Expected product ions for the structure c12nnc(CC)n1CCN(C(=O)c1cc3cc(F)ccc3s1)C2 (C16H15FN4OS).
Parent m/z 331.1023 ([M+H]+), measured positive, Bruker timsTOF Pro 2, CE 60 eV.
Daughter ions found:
```text
107.0301 [99]
124.0877 [2]
151.0020 [100]
178.9968 [95]
```
